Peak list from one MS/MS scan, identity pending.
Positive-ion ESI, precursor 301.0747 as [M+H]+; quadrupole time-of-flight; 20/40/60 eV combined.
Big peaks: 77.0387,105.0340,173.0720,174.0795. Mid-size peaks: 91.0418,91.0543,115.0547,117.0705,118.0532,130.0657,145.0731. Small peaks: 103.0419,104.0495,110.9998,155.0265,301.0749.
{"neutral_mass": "300.0666", "fragments": "174.0795 C10H10N2O+, 118.0532 C7H6N2+, 105.0340 C7H5O+, 91.0543 C7H7+, 77.0387 C6H5+", "formula": "C16H13ClN2O2", "name": "2-[1-(2-chlorophenoxy)ethyl]-5-phenyl-1,3,4-oxadiazole", "smiles": "CC(Oc1ccccc1Cl)c1nnc(-c2ccccc2)o1"}
